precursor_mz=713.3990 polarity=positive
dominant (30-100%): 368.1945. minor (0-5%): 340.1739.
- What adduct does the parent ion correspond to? [2M+Na]+
- Proposed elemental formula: C19H27N3O3
- MS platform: Bruker timsTOF Pro 2
- Energy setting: 20 eV
- Collision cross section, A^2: 259.6
